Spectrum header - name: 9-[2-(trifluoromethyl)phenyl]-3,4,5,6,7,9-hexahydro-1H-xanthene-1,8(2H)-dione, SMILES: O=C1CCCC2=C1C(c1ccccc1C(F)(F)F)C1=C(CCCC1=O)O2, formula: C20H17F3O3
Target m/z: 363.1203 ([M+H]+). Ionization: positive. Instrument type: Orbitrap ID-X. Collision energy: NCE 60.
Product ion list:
343.1138[12]
281.0975[100]
268.0898[17]
249.0910[37]
225.0708[9]
183.0602[10]
89.0393[9]
55.0176[58]
